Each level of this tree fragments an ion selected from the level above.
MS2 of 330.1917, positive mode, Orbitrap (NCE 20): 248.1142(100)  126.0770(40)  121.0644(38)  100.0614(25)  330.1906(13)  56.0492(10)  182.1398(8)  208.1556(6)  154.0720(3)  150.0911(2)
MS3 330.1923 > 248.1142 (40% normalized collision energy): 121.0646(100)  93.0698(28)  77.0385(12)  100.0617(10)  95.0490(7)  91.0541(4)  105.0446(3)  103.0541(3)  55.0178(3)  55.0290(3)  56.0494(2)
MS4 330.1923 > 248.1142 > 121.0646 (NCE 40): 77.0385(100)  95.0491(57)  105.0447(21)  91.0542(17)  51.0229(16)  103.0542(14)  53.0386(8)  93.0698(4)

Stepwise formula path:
C17H24N5O2+ -(C6H10)-> C11H14N5O2+ -(C3H5N5O)-> C8H9O+
{"adduct": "[M+H]+", "formula": "C17H23N5O2", "smiles": "CC(Oc1ccccc1)C(=O)NCc1nnnn1C1CCCCC1"}
